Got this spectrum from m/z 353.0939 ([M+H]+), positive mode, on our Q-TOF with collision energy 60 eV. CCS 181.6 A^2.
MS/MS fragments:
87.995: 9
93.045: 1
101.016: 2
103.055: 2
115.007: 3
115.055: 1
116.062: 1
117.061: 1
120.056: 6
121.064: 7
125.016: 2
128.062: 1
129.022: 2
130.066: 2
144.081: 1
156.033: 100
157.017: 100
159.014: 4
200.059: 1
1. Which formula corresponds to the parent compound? C16H18Cl2N4O
2. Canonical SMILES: Cc1c(Cl)c(C(=O)N2CCNCC2c2cccc(Cl)c2)nn1C
